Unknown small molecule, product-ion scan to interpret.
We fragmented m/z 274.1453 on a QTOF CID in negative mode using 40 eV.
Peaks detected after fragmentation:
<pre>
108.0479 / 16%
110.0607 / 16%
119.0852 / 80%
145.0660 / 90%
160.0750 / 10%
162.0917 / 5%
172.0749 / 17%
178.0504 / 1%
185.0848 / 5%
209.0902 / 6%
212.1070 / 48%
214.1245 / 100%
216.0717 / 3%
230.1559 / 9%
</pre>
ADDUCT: [M-H]-
NEUTRAL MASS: 275.1521
PRECURSOR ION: C16H20NO3-
FRAGMENTS: 214.1245 C14H16NO-; 145.0660 C10H9O-; 119.0852 C9H11-
FORMULA: C16H21NO3
RDBE: 7
GROUPS: carboxylic acid, amide, benzene ring, piperidine
SMILES: Cc1cc(C)c(C(=O)N2CCCCC2C(=O)O)c(C)c1
